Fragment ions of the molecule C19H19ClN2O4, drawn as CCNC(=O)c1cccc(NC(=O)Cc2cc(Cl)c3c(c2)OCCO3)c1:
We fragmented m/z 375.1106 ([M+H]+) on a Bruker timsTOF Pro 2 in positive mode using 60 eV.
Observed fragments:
| m/z | rel. int. | ion |
|---|---|---|
| 183.0212 | 999 | C9H8ClO2+ |
| 157.0056 | 529 | C7H6ClO2+ |
| 155.0262 | 236 | C8H8ClO+ |
| 91.0550 | 198 | C7H7+ |
| 94.0660 | 190 | C6H8N+ |
| 165.0106 | 157 | C9H6ClO+ |
| 92.0502 | 141 | C6H6N+ |
| 111.0003 | 102 | C6H4Cl+ |
CCS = 199.5
